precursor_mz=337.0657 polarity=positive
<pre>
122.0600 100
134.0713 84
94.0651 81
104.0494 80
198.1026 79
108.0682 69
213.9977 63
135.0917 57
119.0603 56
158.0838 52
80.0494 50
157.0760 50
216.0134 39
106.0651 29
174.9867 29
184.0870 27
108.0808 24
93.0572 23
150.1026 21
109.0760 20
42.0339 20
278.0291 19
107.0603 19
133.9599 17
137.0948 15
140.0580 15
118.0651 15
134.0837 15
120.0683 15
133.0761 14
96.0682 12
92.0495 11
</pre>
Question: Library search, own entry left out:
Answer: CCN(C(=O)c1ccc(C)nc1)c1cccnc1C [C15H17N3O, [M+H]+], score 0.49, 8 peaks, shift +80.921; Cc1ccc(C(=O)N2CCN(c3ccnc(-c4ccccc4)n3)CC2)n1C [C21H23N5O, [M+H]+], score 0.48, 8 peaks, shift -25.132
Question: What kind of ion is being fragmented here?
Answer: [M+H]+
Question: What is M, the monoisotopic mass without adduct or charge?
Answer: 336.0586
Question: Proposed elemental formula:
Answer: C14H17BrN4O
Question: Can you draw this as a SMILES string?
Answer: C(O)(CN(C)c1nc(C)nc(C)c1Br)c1cccnc1
Question: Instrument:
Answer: Orbitrap ID-X
Question: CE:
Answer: NCE 60%
